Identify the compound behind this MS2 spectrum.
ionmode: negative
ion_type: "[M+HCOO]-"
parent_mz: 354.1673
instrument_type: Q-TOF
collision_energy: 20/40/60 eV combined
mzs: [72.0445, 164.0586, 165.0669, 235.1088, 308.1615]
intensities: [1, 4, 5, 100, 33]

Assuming [M+HCOO]-, what neutral mass results? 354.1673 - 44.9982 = 309.1691 Da.
Elemental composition C15H23N3O4 (+0.8 ppm, RDBE 6), picked from 20 formulas within 10 ppm.
Top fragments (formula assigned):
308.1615 C15H22N3O4-, loss of formic acid from the adduct (CH2O2)
235.1088 C12H15N2O3-, loss of C4H9NO3
165.0669 C8H9N2O2-, loss of C8H15NO4
Hit: 2-[3-hydroxy-1-(2-propyl-1,3-oxazole-4-carbonyl)piperidin-3-yl]-N-methylacetamide, C15H23N3O4, CCCc1nc(C(=O)N2CCCC(O)(CC(=O)NC)C2)co1
